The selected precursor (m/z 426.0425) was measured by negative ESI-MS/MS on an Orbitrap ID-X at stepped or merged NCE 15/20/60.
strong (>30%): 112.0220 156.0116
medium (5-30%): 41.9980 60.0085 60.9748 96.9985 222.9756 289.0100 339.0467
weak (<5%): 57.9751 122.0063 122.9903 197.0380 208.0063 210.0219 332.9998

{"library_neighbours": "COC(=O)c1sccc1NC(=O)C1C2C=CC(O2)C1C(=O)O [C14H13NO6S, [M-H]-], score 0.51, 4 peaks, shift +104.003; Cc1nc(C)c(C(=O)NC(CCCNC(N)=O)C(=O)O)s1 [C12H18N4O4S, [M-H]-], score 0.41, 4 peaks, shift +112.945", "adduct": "[M-H]-", "formula": "C16H17N3O7S2", "fragments": "339.0467 C14H15N2O4S2-; 156.0116 C6H6NO2S-; 122.9903 C6H3OS-; 112.0220 C5H6NS-; 96.9985 C4H3NS-; 60.0085 CH2NO2-; 57.9751 CNS-; 41.9980 CNO-", "diagnostic_ions": "41.9980 = cyanate", "smiles": "COC1(NC(=O)Cc2cccs2)C(=O)N2C(C(=O)O)=C(COC(N)=O)CSC21", "name": "cefoxitin"}
